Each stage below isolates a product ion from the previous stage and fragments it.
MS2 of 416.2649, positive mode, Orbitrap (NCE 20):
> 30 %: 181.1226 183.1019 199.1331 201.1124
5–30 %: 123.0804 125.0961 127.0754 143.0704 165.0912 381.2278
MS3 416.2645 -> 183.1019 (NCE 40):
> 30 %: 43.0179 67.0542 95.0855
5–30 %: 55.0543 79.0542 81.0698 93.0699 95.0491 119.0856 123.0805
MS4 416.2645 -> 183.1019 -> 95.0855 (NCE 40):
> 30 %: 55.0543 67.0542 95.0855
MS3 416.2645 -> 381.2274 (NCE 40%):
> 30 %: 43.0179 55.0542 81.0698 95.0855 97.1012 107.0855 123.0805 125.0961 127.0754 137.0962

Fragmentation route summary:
C21H38NO7+ -(C11H23NO4)-> C10H15O3+ -(C3H4O3)-> C7H11+
C21H38NO7+ -(H5NO)-> C21H33O6+
1. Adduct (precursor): [M+NH4]+
2. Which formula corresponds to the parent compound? C21H34O7
3. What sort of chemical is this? Dicarboxylic acids and derivatives
4. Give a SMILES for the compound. C1(CC(C)=O)CCC(C(C)C(=O)OC(CC)CC2CCC(C(C)C(=O)O)O2)O1
